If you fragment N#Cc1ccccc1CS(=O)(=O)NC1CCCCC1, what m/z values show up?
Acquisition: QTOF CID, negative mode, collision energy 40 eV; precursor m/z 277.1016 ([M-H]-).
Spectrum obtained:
x: [116.0506, 63.9624, 161.0525, 90.9850, 134.0410, 102.0343, 134.0381]
height: [100, 30, 13, 5, 4, 3, 2]
